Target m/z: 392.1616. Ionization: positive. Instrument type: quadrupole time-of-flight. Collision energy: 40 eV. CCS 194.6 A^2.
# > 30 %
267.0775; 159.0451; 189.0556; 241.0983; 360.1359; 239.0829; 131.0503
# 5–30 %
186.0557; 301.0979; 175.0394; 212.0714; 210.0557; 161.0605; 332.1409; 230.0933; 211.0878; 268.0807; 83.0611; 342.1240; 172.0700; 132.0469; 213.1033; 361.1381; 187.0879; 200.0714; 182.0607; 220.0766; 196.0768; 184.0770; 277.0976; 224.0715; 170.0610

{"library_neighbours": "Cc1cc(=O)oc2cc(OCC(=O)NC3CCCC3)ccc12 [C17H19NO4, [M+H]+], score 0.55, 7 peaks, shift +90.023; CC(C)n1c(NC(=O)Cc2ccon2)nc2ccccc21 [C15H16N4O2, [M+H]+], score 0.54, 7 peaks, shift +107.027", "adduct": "[M+H]+", "candidate_formulas": "C22H21N3O4 (+2.9 ppm), C17H22ClN7O2 (+5.0 ppm), C15H18FN9O3 (+6.8 ppm); 112 CHNOPSFCl formulas within 10 ppm", "formula": "C22H21N3O4", "groups": "amide; methoxy; benzene ring; furan; pyrazole", "smiles": "c1(-n2c(=O)c(NC(=O)c3oc4ccccc4c3COC)c(C)n2C)ccccc1"}
